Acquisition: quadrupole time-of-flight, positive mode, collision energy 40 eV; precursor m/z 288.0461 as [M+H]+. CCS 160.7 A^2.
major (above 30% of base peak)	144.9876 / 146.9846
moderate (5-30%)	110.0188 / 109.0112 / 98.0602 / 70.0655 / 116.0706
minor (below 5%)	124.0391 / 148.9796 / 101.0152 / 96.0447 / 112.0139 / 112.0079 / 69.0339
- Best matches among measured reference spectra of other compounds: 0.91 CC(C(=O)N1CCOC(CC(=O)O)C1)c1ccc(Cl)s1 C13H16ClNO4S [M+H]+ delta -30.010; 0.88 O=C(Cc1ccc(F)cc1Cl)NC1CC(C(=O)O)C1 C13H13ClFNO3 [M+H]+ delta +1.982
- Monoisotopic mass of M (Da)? 287.0383
- Formulas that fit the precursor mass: C12H14ClNO3S (+1.9 ppm), C15H7F2NO3 (-2.0 ppm), C12H8F3NO4 (-6.0 ppm); 46 CHNOPSFCl formulas within 10 ppm
- Identify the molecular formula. C12H14ClNO3S
- MS2 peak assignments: 144.9876 C6H6ClS+, 110.0188 C6H6S+, 109.0112 C6H5S+
- Which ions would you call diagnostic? 70.0655 = pyrrolinium (proline/pyrrolidine immonium)
- Elucidated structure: CC(C(=O)N1CCC(C(=O)O)C1)c1ccc(Cl)s1
- Known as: 1-[2-(5-chlorothiophen-2-yl)propanoyl]pyrrolidine-3-carboxylic acid
